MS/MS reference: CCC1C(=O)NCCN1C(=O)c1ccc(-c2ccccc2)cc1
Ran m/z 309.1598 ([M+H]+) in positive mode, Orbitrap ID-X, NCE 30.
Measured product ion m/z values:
137.0594 9
165.0908 5
181.0645 20
224.1067 100
281.1648 6
